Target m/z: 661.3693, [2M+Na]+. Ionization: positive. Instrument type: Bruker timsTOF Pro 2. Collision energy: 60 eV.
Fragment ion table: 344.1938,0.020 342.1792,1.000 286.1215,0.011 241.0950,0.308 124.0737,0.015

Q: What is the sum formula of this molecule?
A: C17H25N3O3
Q: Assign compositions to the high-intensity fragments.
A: 342.1792 C17H25N3NaO3+; 241.0950 C12H14N2NaO2+
Q: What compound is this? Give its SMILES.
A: CC(C)(C)NC(=O)c1cccc(NC(=O)N2CCCC(O)C2)c1
